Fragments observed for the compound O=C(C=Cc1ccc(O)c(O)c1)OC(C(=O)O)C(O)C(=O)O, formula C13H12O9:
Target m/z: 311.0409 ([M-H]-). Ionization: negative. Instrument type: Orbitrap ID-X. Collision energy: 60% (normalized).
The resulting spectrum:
peak 41.003 4, peak 43.019 5, peak 59.013 9
peak 72.993 15, peak 87.008 18, peak 103.003 2
peak 107.050 6, peak 117.034 3, peak 134.037 26
peak 135.045 100, peak 149.009 6
